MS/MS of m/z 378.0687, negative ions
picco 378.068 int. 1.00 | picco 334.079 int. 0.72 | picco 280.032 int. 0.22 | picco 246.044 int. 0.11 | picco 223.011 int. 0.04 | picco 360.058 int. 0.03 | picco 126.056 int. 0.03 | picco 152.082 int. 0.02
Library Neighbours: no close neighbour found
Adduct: [M-H]-
Formula: C17H18ClN3O3S
Fragments: 360.058 C17H15ClN3O2S-, 334.079 C16H17ClN3OS-, 280.032 C12H11ClN3OS-, 223.011 C10H8ClN2S-
Neutral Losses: H2O (water) to 360.058, CO2 (carbon dioxide) to 334.079
Smiles: n1c(NC(=O)CN2CCC(C(=O)O)C2)sc(C)c1-c1ccc(Cl)cc1
Instrument: Bruker timsTOF Pro 2
Collision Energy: 20 eV
Ccs: 194.1
